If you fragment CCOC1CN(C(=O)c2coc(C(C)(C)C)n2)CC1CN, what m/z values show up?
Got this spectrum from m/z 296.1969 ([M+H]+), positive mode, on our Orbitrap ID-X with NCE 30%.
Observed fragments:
High [above 30% of base peak] | 82.065 [C5H8N+] 170.081 205.133 [C12H17N2O+] 232.144 [C13H18N3O+]
Mid [5-30%] | 222.160 [C12H20N3O+] 233.128 [C13H17N2O2+] 250.155 [C13H20N3O2+] 296.197 [C15H26N3O3+]
